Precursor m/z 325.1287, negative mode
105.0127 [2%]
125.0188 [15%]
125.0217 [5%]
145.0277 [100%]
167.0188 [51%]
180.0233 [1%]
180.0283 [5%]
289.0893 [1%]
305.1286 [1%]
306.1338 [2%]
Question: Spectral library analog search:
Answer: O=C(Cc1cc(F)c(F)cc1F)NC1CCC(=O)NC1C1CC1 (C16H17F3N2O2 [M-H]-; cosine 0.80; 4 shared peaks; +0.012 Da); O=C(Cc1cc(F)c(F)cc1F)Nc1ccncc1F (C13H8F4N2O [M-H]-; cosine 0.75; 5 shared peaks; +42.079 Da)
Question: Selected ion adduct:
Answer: [M-H]-
Question: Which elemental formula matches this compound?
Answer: C15H17F3N4O
Question: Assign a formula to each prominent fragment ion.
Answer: 180.0283 C9H4F2NO-; 145.0277 C7H4F3-; 125.0188 C7H3F2-
Question: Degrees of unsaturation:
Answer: 8
Question: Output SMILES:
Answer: Fc1cc(F)c(CC(=O)NCc2nnc(C(C)C)n2C)cc1F
Question: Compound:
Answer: N-{[4-methyl-5-(propan-2-yl)-4H-1,2,4-triazol-3-yl]methyl}-2-(2,4,5-trifluorophenyl)acetamide
Question: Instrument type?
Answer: Bruker timsTOF Pro 2
Question: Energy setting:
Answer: 40 eV
Question: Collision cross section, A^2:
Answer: 183.1
